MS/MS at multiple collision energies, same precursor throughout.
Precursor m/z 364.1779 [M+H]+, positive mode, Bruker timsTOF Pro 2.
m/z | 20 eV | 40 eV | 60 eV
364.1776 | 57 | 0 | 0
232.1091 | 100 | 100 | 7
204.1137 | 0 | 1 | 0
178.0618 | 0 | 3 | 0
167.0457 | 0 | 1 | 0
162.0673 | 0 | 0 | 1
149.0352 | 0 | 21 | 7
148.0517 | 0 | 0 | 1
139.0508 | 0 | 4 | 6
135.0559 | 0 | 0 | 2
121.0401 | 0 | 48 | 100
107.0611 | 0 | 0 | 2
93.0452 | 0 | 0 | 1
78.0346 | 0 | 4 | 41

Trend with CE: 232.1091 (C12H14N3O2+) dominant early, 121.0401 (C6H5N2O+) dominant late.
- MS2 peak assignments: 232.1091 C12H14N3O2+; 149.0352 C7H5N2O2+; 121.0401 C6H5N2O+; 78.0346 C5H4N+
- Neutral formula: C20H21N5O2
- Inferred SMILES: O=C(c1ccc(C(N)=O)cn1)N1CCCC1Cn1c(C)nc2ccccc21
- Any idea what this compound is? 6-{2-[(2-methyl-1H-1,3-benzodiazol-1-yl)methyl]pyrrolidine-1-carbonyl}pyridine-3-carboxamide
